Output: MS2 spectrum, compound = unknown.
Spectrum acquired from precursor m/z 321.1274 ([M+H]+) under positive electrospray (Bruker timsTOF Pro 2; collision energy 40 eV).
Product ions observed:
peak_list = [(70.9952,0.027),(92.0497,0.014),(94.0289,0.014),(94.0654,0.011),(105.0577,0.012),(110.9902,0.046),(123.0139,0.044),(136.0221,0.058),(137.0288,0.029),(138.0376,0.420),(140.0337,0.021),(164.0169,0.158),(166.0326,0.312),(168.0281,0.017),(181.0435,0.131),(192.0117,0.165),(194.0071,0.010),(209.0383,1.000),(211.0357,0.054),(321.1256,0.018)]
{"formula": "C16H20N2O3S", "smiles": "CCC1(NC(=O)c2nc(-c3ccco3)sc2C)CCOCC1"}
